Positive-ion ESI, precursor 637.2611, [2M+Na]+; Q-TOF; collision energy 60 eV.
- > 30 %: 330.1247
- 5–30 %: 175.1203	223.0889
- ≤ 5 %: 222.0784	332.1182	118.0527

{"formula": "C15H21N3O2S", "precursor_ion": "C30H42N6NaO4S2+", "groups": "sulfone, pyridine, imidazole", "smiles": "n1c(C)c(C)n(CC(C)C)c1S(=O)(=O)Cc1ccccn1"}
